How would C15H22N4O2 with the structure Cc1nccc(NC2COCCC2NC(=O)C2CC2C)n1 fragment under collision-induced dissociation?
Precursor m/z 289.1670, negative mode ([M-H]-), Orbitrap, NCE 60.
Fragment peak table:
[40.0188, 3]; [41.9981, 27]; [67.0296, 9]; [81.0340, 16]; [93.0454, 3]; [97.0653, 13]; [98.0606, 21]; [107.0609, 18];
[108.0562, 100]; [124.0762, 27]; [132.0561, 4]; [133.0768, 3]; [134.0718, 21]; [160.0874, 12]; [207.1245, 7]
